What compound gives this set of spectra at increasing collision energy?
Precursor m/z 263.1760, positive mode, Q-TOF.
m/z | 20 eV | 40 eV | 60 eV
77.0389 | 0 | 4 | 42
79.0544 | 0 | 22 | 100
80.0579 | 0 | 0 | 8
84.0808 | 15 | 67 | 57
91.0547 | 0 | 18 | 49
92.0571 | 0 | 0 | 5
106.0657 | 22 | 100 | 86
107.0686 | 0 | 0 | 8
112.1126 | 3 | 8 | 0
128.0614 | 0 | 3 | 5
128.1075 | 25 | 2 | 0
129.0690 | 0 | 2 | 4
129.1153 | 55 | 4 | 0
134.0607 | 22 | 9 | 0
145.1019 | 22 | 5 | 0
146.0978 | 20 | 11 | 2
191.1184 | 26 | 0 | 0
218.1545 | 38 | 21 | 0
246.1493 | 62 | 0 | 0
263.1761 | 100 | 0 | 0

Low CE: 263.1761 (C15H23N2O2+) most intense. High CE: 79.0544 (C6H7+) most intense.
Adduct: [M+H]+
Fragments: 246.1493 C15H20NO2+; 218.1545 C14H20NO+; 191.1184 C11H15N2O+; 146.0978 C10H12N+; 145.1019 C11H13+; 134.0607 C8H8NO+; 129.1153 C7H15NO+; 128.1075 C7H14NO+
Formula: C15H22N2O2
Smiles: c1ccccc1C(C(N)=O)N1CC(C)OC(C)(C)C1
